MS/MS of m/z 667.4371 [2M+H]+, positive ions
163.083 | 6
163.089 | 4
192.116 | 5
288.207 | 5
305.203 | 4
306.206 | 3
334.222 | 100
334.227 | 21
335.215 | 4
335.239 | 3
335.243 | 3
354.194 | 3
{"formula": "C17H27N5O2", "rdbe": "7", "smiles": "CCN1CCCN(C(=O)C2CNCC2c2cnn(C)c2C)CC1=O", "instrument": "Bruker timsTOF Pro 2", "collision_energy": "40 eV", "ccs": "258.3"}
